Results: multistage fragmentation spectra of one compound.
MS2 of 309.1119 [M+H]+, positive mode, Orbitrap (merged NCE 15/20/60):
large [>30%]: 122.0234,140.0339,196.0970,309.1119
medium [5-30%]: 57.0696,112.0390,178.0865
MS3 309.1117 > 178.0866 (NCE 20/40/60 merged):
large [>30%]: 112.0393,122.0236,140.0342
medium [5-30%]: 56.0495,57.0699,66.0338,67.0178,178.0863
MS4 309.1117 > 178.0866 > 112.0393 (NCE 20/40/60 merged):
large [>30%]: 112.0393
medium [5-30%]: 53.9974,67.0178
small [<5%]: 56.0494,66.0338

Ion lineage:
C14H18ClN4O2+ -(C4H6ClN3)-> C10H12NO2+
Which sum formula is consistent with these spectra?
C14H17ClN4O2
Output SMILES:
Cc1[nH]nc(NC(=O)c2cccn(CC(C)C)c2=O)c1Cl
